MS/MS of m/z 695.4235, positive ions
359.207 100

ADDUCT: [2M+Na]+
FORMULA: C17H28N4O3
RDBE: 6
INSTRUMENT: Bruker timsTOF Pro 2
COLLISION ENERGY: 40 eV
CCS: 252.2
